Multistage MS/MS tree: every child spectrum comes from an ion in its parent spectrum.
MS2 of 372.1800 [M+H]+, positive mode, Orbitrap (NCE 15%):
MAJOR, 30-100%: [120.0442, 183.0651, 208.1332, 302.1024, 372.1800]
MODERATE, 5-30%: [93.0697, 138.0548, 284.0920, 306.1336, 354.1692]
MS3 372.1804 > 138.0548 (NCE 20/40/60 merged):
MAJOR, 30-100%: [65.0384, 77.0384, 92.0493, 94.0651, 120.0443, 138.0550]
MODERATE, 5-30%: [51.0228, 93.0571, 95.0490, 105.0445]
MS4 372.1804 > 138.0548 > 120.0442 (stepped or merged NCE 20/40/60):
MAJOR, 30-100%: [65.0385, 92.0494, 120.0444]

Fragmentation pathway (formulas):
C21H26NO5+ -(C14H18O3)-> C7H8NO2+ -(H2O)-> C7H6NO+
Suggest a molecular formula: C21H25NO5. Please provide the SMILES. CCCCCOC(=O)c1ccc(NC(=O)C2C3CC4OC(=O)C2C4C3)cc1.
